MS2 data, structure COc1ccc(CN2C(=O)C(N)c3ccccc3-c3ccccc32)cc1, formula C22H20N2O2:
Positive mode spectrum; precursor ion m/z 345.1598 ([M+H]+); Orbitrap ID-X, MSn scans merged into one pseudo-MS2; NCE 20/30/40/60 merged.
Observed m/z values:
strong (>30%): 78.0463 91.0542 121.0646 180.0807
medium (5-30%): 51.0229 52.0307 65.0385 77.0385 95.0490 152.0619
weak (<5%): 53.0385 63.0228 105.0446 106.0413 153.0697 209.1074
